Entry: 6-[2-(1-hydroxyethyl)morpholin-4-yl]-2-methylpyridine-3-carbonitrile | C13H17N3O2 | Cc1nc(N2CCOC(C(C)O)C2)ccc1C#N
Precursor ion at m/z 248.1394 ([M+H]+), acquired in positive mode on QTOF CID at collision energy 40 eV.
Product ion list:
184.087 0.07
172.087 0.17
160.087 1.00
158.072 0.16
146.072 0.18
143.061 0.09
135.056 0.07
134.073 0.11
133.076 0.26
119.061 0.09
117.045 0.93
90.035 0.20
Ion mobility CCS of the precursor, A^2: 156.5
